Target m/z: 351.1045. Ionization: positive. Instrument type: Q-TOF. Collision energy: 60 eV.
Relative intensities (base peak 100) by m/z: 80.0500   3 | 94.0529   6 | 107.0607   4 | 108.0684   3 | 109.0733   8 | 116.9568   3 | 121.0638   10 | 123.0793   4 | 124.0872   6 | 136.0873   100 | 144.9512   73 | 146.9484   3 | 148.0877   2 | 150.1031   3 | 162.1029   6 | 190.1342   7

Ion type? [M+H]+
Give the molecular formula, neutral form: C16H19ClN4OS
Detected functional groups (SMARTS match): amide; aniline nitrogen; piperidine; thiophene; pyrimidine; aryl chloride
Structure, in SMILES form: C(C)c1cc(N2CCC(NC(=O)c3sccc3Cl)CC2)ncn1
Common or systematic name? 3-chloro-N-[1-(6-ethylpyrimidin-4-yl)piperidin-4-yl]thiophene-2-carboxamide
